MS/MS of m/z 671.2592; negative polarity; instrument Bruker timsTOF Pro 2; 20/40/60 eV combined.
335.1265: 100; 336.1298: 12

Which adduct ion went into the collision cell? [2M-H]-. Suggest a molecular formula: C17H16N6O2.
